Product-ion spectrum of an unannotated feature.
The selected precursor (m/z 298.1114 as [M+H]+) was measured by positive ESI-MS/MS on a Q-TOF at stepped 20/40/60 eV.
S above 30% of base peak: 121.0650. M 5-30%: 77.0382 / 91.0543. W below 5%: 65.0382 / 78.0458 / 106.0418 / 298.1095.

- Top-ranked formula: C14H19NO4S
- Give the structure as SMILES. O=S1(=O)CCC(C(=O)N(C)Cc2cccc(OC)c2)C1
- What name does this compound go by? N-[(3-methoxyphenyl)methyl]-N-methyl-1,1-dioxo-1lambda6-thiolane-3-carboxamide
